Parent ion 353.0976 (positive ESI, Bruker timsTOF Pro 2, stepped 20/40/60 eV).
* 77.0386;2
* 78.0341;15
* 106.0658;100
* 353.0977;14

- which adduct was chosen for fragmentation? [M+H]+
- Anyone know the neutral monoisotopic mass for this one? 352.0893
- Deduce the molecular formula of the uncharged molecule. C16H17FN2O4S
- Ion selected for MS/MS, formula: C16H18FN2O4S+
- What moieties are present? carboxylic acid; sulfonamide; benzene ring; pyridine; aryl fluoride
- SMILES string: Cc1cc(C(=O)O)c(F)c(S(=O)(=O)N(C)C(C)c2ccccn2)c1
